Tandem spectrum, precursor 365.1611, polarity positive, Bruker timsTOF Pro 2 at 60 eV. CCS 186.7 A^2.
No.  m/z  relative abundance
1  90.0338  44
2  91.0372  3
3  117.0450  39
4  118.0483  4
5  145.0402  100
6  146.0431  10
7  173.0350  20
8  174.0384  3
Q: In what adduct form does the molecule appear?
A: [M+H]+
Q: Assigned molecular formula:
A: C20H20N4O3
Q: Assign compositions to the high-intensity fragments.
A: 173.0350 C9H5N2O2+; 145.0402 C8H5N2O+; 117.0450 C7H5N2+
Q: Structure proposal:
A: Cc1ccc(C)c(NC(=O)CN(C)C(=O)c2n[nH]c(=O)c3ccccc23)c1
